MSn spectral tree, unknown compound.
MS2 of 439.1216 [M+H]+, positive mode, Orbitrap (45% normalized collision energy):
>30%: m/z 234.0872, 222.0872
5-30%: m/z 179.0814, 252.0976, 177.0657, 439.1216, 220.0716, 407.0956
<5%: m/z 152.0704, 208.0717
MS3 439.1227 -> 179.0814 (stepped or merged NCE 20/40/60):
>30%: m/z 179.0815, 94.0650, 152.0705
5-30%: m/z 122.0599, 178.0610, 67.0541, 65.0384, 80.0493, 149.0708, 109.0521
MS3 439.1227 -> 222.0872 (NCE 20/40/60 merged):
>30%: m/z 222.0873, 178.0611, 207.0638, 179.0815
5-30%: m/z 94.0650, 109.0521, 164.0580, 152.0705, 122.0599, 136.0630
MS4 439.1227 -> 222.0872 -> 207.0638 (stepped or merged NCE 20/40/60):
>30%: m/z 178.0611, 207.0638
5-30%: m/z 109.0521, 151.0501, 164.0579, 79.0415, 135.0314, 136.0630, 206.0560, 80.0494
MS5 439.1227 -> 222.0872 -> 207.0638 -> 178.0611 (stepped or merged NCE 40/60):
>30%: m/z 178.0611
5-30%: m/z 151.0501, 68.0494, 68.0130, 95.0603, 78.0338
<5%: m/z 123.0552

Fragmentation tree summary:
C19H18F3N4O5+ -(C9H6F3NO2)-> C10H12N3O3+ -(CH3)-> C9H9N3O3+ -(CHO)-> C8H8N3O2+
FORMULA	C19H17F3N4O5
SMILES	Cc1cnc2c(c1OC)c(=O)n(CC(=O)Nc1ccc(OC(F)(F)F)cc1)c(=O)n2C
